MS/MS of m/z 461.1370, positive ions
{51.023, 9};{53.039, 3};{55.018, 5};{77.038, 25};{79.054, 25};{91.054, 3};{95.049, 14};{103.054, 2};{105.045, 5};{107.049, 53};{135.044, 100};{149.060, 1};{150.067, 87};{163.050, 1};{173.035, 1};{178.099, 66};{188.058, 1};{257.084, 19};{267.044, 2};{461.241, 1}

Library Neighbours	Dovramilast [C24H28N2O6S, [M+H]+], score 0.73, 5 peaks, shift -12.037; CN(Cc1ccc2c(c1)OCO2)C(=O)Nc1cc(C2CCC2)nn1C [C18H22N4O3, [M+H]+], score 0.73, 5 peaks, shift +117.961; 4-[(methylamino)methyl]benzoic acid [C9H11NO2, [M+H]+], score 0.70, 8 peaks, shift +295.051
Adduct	[M+H]+
Candidate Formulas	C22H24N2O7S (-1.5 ppm), C20H21ClF4N4O2 (+1.8 ppm), C12H26Cl2F4N8S (-3.7 ppm), C14H22FN10O3PS (-4.7 ppm), C21H14F2N10O (-5.0 ppm); 169 CHNOPSFCl formulas within 5 ppm
Formula	C22H24N2O7S
Diagnostic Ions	91.054 = benzyl/tropylium; 77.038 = phenyl
Class	Isoindoles and derivatives / Isoindolines
Name	Apremilast
Smiles	c1cc(OC)c(OCC)cc1C(CS(C)(=O)=O)N1C(=O)c2cccc(NC(C)=O)c2C1=O
Instrument	Orbitrap ID-X, MSn scans merged into one pseudo-MS2
Collision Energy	merged NCE 20/30/40/60
